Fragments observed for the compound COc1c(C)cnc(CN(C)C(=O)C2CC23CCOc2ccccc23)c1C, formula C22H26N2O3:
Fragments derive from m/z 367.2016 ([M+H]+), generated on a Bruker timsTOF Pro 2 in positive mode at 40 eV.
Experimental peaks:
{120.081, 31} C8H10N+, {131.086, 9} C10H11+, {141.071, 11} C11H9+, {150.092, 100} C9H12NO+, {159.081, 21} C11H11O+, {169.066, 11} C12H9O+, {181.135, 80} C10H17N2O+, {187.076, 38} C12H11O2+
